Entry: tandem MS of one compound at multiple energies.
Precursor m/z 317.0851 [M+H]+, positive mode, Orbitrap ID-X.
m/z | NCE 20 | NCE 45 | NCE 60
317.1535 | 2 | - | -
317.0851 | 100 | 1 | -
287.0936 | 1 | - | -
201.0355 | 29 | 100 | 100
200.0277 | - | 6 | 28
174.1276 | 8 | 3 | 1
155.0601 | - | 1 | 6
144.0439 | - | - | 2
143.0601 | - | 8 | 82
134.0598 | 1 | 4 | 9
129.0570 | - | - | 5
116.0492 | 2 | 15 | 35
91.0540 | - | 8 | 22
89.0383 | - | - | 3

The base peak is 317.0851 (C18H13N4S+) when the collision energy is low and 201.0355 (C10H7N3S+) when it is high.
- Give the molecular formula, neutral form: C18H12N4S
- Inferred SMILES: N#Cc1ccccc1CSc1nnc2ccc3ccccc3n12
- Which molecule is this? 2-[([1,2,4]triazolo[4,3-a]quinolin-1-ylsulfanyl)methyl]benzonitrile
